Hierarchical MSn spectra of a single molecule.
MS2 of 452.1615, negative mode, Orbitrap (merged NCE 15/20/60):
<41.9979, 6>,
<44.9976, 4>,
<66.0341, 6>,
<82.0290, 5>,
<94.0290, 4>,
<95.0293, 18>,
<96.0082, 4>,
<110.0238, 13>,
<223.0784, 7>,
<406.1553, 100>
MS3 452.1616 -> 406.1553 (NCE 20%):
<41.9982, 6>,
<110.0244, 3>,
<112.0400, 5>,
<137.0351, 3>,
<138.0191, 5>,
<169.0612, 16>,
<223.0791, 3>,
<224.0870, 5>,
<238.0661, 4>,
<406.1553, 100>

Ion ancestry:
C24H23FN3O5- -(CH2O2)-> C23H21FN3O3-
The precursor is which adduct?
[M+HCOO]-
Chemical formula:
C23H22FN3O3
Proposed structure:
c1[nH]c2ccccc2c1C(CNC(=O)CCc1cc(OC)no1)c1ccc(F)cc1
